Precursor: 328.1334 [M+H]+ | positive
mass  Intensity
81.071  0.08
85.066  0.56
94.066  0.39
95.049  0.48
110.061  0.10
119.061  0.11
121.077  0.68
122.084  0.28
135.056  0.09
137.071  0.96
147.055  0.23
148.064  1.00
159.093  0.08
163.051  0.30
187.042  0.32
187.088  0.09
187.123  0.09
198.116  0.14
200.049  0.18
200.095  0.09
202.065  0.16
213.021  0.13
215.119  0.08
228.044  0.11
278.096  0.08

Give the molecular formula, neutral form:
C14H21N3O4S
Annotated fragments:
148.064 C8H8N2O+; 121.077 C7H9N2+; 95.049 C6H7O+; 94.066 C6H8N+; 85.066 C5H9O+
Structural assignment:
c1(NC)ccc(S(N)(=O)=O)cc1NC(=O)CC1(OC)CCC1
Instrument:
Bruker timsTOF Pro 2
CE:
40 eV
Collision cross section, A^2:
179.3
